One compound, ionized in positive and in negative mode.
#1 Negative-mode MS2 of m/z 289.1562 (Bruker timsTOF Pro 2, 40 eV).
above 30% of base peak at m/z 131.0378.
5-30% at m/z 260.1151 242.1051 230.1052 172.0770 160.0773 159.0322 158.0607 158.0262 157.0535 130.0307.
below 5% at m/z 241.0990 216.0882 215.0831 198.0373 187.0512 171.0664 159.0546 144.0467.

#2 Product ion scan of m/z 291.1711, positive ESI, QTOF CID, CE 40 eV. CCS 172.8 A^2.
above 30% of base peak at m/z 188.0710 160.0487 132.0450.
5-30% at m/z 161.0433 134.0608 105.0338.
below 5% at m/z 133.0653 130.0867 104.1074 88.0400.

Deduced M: 290.1635 from 289.1562 as [M-H]-; 290.1638 from 291.1711 as [M+H]+.
Which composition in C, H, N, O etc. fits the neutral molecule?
C16H22N2O3
Peak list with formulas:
from the [M+H]+ precursor, 188.0710 C11H10NO2+; 134.0608 C8H8NO+; 132.0450 C8H6NO+; 88.0400 C3H6NO2+
Annotation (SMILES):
O(CC)c1ccc2cc(C(=O)N(CCC)CCO)[nH]c2c1
